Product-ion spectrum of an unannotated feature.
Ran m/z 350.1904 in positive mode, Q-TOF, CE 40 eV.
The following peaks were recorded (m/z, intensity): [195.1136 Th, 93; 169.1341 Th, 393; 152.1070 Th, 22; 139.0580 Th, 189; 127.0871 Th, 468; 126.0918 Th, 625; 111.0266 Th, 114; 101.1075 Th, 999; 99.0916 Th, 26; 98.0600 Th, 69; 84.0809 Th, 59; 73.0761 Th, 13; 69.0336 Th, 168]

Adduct [M+H]+ -> M = 350.1904 - 1.0073 = 349.1831 Da
Only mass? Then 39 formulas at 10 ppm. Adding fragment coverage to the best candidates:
C15H28FN3O3S -1.2 ppm, 99%
C18H27N3O2S +2.1 ppm, 99%
C15H31N3O2S2 -7.6 ppm, 96%
Result: C18H27N3O2S (+2.1 ppm, RDBE 7). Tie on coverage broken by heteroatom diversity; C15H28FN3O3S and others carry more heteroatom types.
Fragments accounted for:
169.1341 C9H17N2O+, loss of C9H11NOS
139.0580 C8H11S+, loss of C10H17N3O2
127.0871 C6H11N2O+, loss of C12H17NOS
126.0918 C7H12NO+, loss of C11H16N2OS
111.0266 C6H7S+, loss of C12H21N3O2
101.1075 C5H13N2+, loss of C13H15NO2S
69.0336 C4H5O+, loss of C14H23N3OS
These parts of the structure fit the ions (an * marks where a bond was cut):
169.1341 *N1CCCN(C(=O)C2CC2)CC1
139.0580 *C(C)Cc1ccc(C)s1
111.0266 *Cc1ccc(C)s1
101.1075 *N1CCCN(*)CC1
The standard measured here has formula C18H27N3O2S and structure Cc1ccc(CC(C)NC(=O)N2CCCN(C(=O)C3CC3)CC2)s1.
